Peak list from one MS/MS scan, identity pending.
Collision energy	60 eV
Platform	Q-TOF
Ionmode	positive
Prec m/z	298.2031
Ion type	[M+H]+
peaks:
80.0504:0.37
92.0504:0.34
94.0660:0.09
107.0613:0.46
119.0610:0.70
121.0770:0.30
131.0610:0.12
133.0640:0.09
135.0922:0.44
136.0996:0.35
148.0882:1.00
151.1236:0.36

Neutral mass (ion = [M+H]+): 298.2031 - 1.0073 = 297.1958 Da.
13 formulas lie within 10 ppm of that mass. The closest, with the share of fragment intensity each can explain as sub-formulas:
C17H23N5 +1.6 ppm, 100%
C14H24FN5O -2.2 ppm, 97%
C16H28ClN3 -4.5 ppm, 59%
C16H27NO4 +6.1 ppm, 39%
C14H27N5S -9.7 ppm, 97%
Fragment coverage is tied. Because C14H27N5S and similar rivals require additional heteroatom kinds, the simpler C17H23N5 is chosen (+1.6 ppm; RDBE 9).
Going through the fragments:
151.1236 C9H15N2+, loss of C8H9N3
148.0882 C8H10N3+, loss of C9H14N2
135.0922 C8H11N2+, loss of C9H13N3
119.0610 C7H7N2+, loss of C10H17N3
107.0613 C6H7N2+, loss of C11H17N3
Fragment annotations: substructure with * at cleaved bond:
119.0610 *c1ncnc2c1CCC2
Conclusion: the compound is CC(C)c1nc2c(n1C)CCN(c1ncnc3c1CCC3)C2, formula C17H23N5.
